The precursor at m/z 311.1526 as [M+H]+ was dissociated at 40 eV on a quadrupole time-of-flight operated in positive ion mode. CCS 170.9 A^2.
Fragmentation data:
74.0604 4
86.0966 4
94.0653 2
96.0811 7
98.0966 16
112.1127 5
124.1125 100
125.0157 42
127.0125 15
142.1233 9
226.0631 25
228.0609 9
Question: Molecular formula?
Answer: C16H23ClN2O2
Question: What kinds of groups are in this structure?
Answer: amide, alcohol, tertiary amine, benzene ring, piperidine, aryl chloride
Question: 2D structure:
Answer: O=C(Cc1cccc(Cl)c1)NCC(O)CN1CCCCC1
